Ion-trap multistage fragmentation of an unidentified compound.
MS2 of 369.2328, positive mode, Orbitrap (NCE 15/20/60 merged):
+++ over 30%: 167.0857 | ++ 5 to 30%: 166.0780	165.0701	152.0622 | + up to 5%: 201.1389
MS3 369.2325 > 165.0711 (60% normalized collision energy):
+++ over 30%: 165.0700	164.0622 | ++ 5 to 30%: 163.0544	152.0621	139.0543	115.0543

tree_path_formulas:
C26H29N2+ -(C13H20N2)-> C13H9+
Ion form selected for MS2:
[M+H]+
What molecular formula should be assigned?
C26H28N2
Identify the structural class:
Benzene and substituted derivatives / Diphenylmethanes
What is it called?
cinnarizine
Propose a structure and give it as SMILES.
C(=Cc1ccccc1)CN1CCN(C(c2ccccc2)c2ccccc2)CC1
